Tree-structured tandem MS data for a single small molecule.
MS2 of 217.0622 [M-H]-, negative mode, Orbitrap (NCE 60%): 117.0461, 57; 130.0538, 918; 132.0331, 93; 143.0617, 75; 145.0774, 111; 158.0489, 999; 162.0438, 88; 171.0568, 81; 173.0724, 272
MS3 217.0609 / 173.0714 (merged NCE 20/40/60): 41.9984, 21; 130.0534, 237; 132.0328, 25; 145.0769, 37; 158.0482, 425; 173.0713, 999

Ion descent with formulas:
C11H9N2O3-, minus CO2 gives C10H9N2O-
formula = C11H10N2O3
smiles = O=C(O)CCc1nc2ccccc2[nH]c1=O
